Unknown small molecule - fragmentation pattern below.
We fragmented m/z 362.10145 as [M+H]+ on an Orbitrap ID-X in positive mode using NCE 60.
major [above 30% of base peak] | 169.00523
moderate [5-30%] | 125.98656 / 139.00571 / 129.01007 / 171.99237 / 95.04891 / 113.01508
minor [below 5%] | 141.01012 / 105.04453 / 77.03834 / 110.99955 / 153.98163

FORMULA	C16H16ClN5O3
SMILES	c1cc(OC)c(C(=O)Nc2nnc(-c3ccnn3C(C)C)o2)cc1Cl
